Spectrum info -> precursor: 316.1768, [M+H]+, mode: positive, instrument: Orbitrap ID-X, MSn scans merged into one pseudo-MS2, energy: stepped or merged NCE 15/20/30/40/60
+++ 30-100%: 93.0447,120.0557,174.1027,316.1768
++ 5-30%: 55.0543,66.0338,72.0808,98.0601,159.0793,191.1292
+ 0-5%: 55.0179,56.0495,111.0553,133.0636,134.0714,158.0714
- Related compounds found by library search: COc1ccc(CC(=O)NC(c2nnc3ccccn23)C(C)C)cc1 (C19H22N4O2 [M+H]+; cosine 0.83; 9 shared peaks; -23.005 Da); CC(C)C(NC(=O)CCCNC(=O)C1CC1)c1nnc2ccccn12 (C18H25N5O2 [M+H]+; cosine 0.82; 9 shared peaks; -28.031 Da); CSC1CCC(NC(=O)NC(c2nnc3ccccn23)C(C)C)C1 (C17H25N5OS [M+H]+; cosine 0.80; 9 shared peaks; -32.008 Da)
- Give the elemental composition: C16H21N5O2
- Key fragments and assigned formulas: 191.1292 C10H15N4+; 174.1027 C10H12N3+; 120.0557 C6H6N3+; 98.0601 C5H8NO+; 93.0447 C5H5N2+; 72.0808 C4H10N+; 66.0338 C4H4N+; 55.0543 C4H7+
- Which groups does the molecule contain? amide, lactam, pyridine
- Tentative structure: CC(C)C(NC(=O)C1CCCC(=O)N1)c1nnc2ccccn12
